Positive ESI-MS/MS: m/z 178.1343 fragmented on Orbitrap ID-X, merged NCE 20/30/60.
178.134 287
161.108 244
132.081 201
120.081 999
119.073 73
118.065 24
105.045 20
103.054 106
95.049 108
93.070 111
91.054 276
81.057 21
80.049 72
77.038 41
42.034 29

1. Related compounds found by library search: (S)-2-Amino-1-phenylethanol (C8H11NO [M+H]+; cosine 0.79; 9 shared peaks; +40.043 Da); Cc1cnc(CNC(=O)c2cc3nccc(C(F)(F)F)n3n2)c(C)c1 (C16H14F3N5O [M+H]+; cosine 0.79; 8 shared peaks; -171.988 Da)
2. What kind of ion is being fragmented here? [M+H]+
3. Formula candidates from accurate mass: C10H15N3 (+2.4 ppm), C7H16FN3O (-4.0 ppm)
4. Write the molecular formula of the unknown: C10H15N3
5. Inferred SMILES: CC(N)=NCc1cccc(CN)c1
